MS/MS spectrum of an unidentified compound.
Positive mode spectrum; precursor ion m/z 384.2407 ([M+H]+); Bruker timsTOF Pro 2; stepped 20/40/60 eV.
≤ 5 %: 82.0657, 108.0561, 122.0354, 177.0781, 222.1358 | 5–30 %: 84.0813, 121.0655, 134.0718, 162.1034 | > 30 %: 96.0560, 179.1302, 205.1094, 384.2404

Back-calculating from [M+H]+, 384.2407 - 1.0073 yields a neutral mass of 383.2334 Da.
Of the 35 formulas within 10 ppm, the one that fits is C21H29N5O2 (+3.4 ppm, RDBE 10).
Fragment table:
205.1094 C10H13N4O+, loss of C11H17NO
179.1302 C9H15N4+, loss of C12H15NO2
162.1034 C9H12N3+, loss of C12H18N2O2
134.0718 C7H8N3+, loss of C14H22N2O2
121.0655 C8H9O+, loss of C13H21N5O; methoxybenzyl
108.0561 C5H6N3+, loss of C16H24N2O2
96.0560 C4H6N3+, loss of C17H24N2O2
84.0813 C5H10N+, loss of C16H20N4O2; tetrahydropyridinium (piperidine type)
The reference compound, c1(OC)ccc(CCC(C)NC(=O)N2CCC(Nc3cccnn3)CC2)cc1, has the formula C21H29N5O2.
